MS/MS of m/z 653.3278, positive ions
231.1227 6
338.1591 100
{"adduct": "[2M+Na]+", "formula": "C16H21N5O2", "fragments": "338.1591 C16H21N5NaO2+; 231.1227 C10H16N4NaO+", "smiles": "C(=O)(NCC1CC(=O)N(C)C1c1cnn(C)c1)c1[nH]ccc1C", "instrument": "Bruker timsTOF Pro 2", "collision_energy": "stepped 20/40/60 eV", "ccs": "268.0"}
